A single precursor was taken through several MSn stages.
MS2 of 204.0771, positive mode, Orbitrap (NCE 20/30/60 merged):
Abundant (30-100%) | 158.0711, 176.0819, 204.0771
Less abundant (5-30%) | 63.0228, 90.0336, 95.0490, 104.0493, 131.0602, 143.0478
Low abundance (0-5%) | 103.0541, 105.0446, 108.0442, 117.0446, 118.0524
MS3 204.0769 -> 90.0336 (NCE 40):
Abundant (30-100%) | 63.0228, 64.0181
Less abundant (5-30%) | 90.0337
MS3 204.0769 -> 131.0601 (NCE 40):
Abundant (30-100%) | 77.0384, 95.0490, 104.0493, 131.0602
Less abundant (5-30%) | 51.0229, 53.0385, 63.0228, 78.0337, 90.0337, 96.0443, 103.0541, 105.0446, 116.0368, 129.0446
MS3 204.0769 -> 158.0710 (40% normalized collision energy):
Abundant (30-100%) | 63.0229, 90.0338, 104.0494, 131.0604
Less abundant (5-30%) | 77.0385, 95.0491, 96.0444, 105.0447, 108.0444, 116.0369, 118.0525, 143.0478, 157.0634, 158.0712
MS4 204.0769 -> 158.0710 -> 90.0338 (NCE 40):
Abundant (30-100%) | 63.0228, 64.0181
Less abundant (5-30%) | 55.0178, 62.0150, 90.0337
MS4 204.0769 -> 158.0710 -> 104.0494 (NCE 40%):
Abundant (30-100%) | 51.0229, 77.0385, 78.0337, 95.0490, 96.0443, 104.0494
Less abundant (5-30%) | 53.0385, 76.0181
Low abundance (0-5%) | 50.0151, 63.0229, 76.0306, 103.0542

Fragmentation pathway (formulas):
C10H10N3O2+ -(C4H6N2O2)-> C6H4N+
C10H10N3O2+ -(CH2O2)-> C9H8N3+ -(C3H4N2)-> C6H4N+
C10H10N3O2+ -(CH2O2)-> C9H8N3+ -(C2H2N2)-> C7H6N+
adduct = [M+H]+
formula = C10H9N3O2
smiles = c1(-c2ccc(C(=O)O)nc2)cnn(C)c1
